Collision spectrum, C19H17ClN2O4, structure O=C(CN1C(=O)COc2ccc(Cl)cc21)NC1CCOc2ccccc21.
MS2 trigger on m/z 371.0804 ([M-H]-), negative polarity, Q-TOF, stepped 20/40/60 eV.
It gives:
93.0344:18[C6H5O-] 118.0302:12[C7H4NO-] 120.0458:25[C7H6NO-] 148.0771:5[C9H10NO-] 150.0116:14[C8H5ClN-] 151.9912:23[C7H3ClNO-] 154.0065:22[C7H5ClNO-] 168.0223:26[C8H7ClNO-] 179.9854:4[C8H3ClNO2-] 182.0020:36[C8H5ClNO2-] 183.0324:4[C8H8ClN2O-] 196.0173:28[C9H7ClNO2-] 211.0275:4[C9H8ClN2O2-] 315.0908:6[C17H16ClN2O2-] 343.0492:6[C17H12ClN2O4-] 343.0871:64[C18H16ClN2O3-] 371.0807:100[C19H16ClN2O4-]
Collision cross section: 180.9
